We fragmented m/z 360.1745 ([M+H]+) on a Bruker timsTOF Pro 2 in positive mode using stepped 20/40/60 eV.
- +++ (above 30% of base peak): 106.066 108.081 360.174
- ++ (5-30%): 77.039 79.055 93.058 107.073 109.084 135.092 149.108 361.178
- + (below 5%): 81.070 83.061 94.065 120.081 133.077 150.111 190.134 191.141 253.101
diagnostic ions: 77.039 = phenyl
formula: C19H25N3O2S
rdbe: 9
smiles: Cc1cncc(CN2CCN(S(=O)(=O)c3cc(C)ccc3C)CC2)c1
